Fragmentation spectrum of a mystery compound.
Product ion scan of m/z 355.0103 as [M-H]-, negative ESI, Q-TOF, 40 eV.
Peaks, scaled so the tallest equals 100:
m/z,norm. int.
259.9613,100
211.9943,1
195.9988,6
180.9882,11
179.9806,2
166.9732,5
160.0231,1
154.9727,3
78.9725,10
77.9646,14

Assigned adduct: [M-H]-. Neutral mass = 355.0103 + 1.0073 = 356.0176 Da.
Against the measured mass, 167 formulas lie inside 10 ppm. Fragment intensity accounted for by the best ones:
C9H14FN4O4PS2 -0.7 ppm, 100%
C10H14ClFN4O3S2 -1.2 ppm, 100%
C13H13ClN4O2S2 +2.1 ppm, 100%
C17H10FN2O2PS -2.5 ppm, 100%
Rather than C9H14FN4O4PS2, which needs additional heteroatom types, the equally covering C13H13ClN4O2S2 is selected (+2.1 ppm, RDBE 9).
Fragment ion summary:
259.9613 C9H7ClNO2S2-, loss of C4H5N3
180.9882 C9H6ClS-, loss of C4H6N4O2S
166.9732 C8H4ClS-, loss of C5H8N4O2S
77.9646 NO2S-, loss of C13H12ClN3S
For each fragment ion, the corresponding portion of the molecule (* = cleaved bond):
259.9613 *NS(=O)(=O)c1c(C)sc2ccc(Cl)cc12
180.9882 *c1c(C)sc2ccc(Cl)cc12
166.9732 *c1sc2ccc(Cl)cc2c1*
77.9646 *NS(*)(=O)=O
Final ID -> s1c(C)c(S(=O)(=O)NC(C)c2nc[nH]n2)c2cc(Cl)ccc12 | C13H13ClN4O2S2
Some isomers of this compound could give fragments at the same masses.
